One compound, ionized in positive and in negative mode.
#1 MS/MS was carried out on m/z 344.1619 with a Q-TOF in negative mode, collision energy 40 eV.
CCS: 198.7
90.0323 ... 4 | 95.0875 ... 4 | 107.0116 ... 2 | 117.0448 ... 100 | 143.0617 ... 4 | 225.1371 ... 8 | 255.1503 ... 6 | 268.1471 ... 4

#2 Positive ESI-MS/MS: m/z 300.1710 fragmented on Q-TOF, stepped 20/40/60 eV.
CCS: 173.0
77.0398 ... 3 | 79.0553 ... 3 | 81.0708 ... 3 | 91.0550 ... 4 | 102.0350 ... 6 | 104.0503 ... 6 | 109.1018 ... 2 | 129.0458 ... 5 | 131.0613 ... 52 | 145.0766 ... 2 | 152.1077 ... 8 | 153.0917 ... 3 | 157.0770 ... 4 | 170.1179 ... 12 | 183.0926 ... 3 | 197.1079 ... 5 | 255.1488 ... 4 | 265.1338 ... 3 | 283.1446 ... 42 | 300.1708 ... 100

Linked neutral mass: 299.1637 from 344.1619 as [M+HCOO]-; 299.1637 from 300.1710 as [M+H]+
formula	C17H21N3O2
fragments	from the [M+HCOO]- precursor, 268.1471 C16H18N3O-; 255.1503 C16H19N2O-; 143.0617 C9H7N2-; 117.0448 C7H5N2-; 95.0875 C7H11-
smiles	N#Cc1ccc(N2CCC(C3OCCC3C(N)=O)CC2)cc1
